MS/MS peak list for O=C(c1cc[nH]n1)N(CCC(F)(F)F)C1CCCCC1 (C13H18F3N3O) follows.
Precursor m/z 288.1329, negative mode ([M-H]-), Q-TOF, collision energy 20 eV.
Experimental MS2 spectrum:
165.034 = 2; 192.114 = 100 [C10H14N3O-]; 228.114 = 5 [C13H14N3O-]
248.121 = 12 [C13H15FN3O-]; 288.134 = 9 [C13H17F3N3O-]
Ion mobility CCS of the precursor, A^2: 165.9
